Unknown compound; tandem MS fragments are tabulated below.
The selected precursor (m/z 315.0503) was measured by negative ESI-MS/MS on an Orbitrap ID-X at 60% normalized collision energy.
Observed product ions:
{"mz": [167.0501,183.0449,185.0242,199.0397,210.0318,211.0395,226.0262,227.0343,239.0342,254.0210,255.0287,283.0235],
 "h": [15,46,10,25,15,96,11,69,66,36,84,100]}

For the [M-H]- case the neutral comes to 315.0503 + 1.0073 = 316.0576 Da.
Within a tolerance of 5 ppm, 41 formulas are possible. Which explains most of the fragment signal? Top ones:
C10H13N4O6P +1.0 ppm, 100%
C16H12O7 -2.3 ppm, 100%
C9H9FN6O6 +2.6 ppm, 100%
C7H11F3N6O3S +3.3 ppm, 100%
Result: C16H12O7 (-2.3 ppm, RDBE 11). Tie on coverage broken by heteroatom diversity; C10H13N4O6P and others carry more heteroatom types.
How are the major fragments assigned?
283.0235 C15H7O6-, loss of methanol (CH4O)
255.0287 C14H7O5-, loss of C2H4O2
254.0210 C14H6O5-, loss of C2H5O2
239.0342 C14H7O4-, loss of C2H4O3
227.0343 C13H7O4-, loss of C3H4O3
211.0395 C13H7O3-, loss of C3H4O4
199.0397 C12H7O3-, loss of C4H4O4
Assign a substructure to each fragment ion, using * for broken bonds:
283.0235 *Cc1c(O)cc2c(c1O)C(=O)c1c(O)cc(O)cc1C2=O
Assigned: 1,3,6,8-tetrahydroxy-2-(methoxymethyl)anthracene-9,10-dione / C16H12O7 / COCc1c(O)cc2c(c1O)C(=O)c1c(O)cc(O)cc1C2=O
Structural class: Anthraquinones
